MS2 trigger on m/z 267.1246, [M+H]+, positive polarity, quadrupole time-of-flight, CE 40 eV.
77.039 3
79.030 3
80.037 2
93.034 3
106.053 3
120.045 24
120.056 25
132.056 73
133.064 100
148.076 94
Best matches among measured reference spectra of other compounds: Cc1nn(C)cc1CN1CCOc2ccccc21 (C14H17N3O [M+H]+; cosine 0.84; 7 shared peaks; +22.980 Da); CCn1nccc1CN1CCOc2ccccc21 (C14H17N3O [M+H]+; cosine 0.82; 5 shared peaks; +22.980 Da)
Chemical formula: C15H14N4O
Informative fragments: 77.039 = phenyl
Q: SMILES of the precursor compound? c1ccc2c(c1)OCCN2Cc1cnc2cnccn12
State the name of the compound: 4-({imidazo[1,2-a]pyrazin-3-yl}methyl)-3,4-dihydro-2H-1,4-benzoxazine
